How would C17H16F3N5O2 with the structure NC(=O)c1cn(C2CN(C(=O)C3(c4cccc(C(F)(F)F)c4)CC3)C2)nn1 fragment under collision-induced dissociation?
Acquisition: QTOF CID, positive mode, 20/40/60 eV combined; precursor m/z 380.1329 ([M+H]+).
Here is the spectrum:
115.0548:5 116.0629:13 142.0652:4 145.0448:10 164.0403:4 164.0459:5 165.0514:66 185.0577:100 213.0523:58 268.0940:19 278.0781:4 352.1271:5
Ion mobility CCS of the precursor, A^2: 182.7
